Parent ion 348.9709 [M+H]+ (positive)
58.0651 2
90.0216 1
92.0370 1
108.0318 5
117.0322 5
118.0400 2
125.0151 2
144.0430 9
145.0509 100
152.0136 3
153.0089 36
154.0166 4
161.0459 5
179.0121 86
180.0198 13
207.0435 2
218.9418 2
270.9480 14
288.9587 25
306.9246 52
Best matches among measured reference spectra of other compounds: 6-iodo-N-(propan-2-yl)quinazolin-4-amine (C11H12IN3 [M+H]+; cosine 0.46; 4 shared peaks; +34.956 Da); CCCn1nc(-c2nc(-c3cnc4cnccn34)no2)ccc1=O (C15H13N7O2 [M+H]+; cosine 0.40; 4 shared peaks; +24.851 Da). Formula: C10H10ClIN4. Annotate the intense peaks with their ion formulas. 306.9246 C7H5ClIN4+, 270.9480 C7H4IN4+, 180.0198 C7H5ClN4+, 179.0121 C7H4ClN4+, 145.0509 C7H5N4+, 144.0430 C7H4N4+. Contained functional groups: pyrazole; pyrimidine; aryl chloride. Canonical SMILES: CC(C)n1cc(-c2ccnc(Cl)n2)c(I)n1. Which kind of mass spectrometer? Orbitrap ID-X. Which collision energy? NCE 60%.
